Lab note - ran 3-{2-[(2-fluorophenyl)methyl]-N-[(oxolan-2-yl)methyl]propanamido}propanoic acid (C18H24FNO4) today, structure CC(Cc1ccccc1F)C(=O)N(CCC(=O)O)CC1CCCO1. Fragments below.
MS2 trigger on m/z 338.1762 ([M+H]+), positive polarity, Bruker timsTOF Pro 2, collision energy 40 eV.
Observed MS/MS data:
- Low abundance, up to 5%: 70.066
- Less abundant, 5 to 30%: 85.065,114.092,137.077,174.114
- Abundant, over 30%: 109.045
